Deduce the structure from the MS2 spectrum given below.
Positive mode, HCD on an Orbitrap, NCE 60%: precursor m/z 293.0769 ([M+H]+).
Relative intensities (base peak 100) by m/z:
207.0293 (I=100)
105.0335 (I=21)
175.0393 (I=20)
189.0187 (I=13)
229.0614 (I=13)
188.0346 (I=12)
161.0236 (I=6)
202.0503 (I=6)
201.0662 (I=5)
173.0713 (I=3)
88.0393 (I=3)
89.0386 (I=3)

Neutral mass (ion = [M+H]+): 293.0769 - 1.0073 = 292.0696 Da.
Against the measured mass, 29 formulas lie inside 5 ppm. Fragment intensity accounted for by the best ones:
C13H12N2O6 +0.3 ppm, 100%
C11H14F2N2O3S +1.0 ppm, 74%
C8H13ClN6O4 +3.2 ppm, 77%
C13H12N2O6 accounts for m/z 229.0614 as C12H9N2O3+, something the runner-up C8H13ClN6O4 cannot do.
Assigned: C13H12N2O6; ppm error +0.3; rings + double bonds 9.
Explaining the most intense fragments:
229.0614 C12H9N2O3+, loss of CH4O3
189.0187 C10H5O4+, loss of C3H8N2O2
188.0346 C10H6NO3+, loss of C3H7NO3
175.0393 C10H7O3+, loss of C3H6N2O3
161.0236 C9H5O3+, loss of C4H8N2O3
Likely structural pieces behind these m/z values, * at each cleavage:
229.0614 *c1ccc2cc(C(=O)NCC(*)N)c(=O)oc2c1
189.0187 *C(=O)c1cc2ccc(O)cc2oc1=O
188.0346 *NC(=O)c1cc2ccc(*)cc2oc1=O
175.0393 *C(=O)c1cc2ccc(*)cc2oc1=O
Taken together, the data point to HADA (C13H12N2O6; NC(CNC(=O)c1cc2ccc(O)cc2oc1=O)C(=O)O).
